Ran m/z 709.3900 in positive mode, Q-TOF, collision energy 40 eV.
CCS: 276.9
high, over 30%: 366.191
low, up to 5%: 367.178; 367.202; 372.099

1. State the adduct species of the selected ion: [2M+Na]+
2. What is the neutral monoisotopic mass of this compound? 343.2008
3. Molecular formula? C18H25N5O2
